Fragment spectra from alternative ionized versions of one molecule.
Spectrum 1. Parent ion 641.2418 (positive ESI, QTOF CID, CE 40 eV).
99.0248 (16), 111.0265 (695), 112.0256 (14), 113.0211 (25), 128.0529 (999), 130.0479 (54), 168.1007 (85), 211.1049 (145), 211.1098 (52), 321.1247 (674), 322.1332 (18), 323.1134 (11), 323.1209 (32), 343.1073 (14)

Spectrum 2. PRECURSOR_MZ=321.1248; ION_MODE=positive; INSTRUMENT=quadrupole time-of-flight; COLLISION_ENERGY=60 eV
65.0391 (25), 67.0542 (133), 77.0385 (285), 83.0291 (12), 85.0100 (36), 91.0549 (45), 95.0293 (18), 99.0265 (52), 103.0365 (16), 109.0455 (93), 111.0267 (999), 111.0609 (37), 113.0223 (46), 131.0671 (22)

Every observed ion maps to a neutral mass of 320.1173 from 641.2418 as [2M+H]+, 320.1175 from 321.1248 as [M+H]+.
Assigned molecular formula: C14H19F3N2OS
Identify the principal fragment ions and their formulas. from the [M+H]+ precursor, 111.0609 C7H8F+, 111.0267 C6H7S+, 99.0265 C5H7S+, 77.0385 C6H5+, 67.0542 C5H7+
Best-matching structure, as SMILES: O=C(NCCc1cccs1)NC1CCC(C(F)(F)F)CC1
